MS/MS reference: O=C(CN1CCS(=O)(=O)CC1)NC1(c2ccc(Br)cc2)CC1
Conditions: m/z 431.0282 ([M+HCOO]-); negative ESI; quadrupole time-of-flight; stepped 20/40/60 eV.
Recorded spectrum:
78.9192, 25
267.0141, 37
281.0132, 2
293.0270, 11
321.0570, 2
321.0617, 5
385.0230, 100
CCS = 190.4
